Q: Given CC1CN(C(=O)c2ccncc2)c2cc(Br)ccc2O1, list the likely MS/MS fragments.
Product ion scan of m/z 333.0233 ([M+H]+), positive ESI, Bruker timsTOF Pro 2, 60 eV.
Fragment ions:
major, over 30%	79.0424
moderate, 5 to 30%	78.0347 197.9557
minor, up to 5%	93.0581 119.0366 156.0689 234.9866
